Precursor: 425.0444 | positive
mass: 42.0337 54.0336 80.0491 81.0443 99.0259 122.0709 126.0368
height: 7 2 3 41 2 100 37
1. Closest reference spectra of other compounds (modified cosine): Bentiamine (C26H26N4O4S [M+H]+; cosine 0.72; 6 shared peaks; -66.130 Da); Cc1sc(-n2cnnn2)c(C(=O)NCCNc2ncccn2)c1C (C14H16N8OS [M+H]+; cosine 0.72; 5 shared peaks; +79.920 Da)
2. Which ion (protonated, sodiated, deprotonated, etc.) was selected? [M]+
3. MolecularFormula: C12H19N4O7P2S+
4. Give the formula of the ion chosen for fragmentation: C12H19N4O7P2S+
5. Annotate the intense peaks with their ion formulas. 126.0368 C6H8NS+; 122.0709 C6H8N3+
6. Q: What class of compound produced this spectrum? Organoheterocyclic compounds > Diazines > Pyrimidines and pyrimidine derivatives
7. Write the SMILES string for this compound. Cc1ncc(C[n+]2csc(CCOP(=O)(O)OP(=O)(O)O)c2C)c(N)n1
8. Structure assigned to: thiamine diphosphate
9. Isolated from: Escherichia coli, Homo sapiens
10. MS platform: Orbitrap ID-X
11. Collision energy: 60% (normalized)
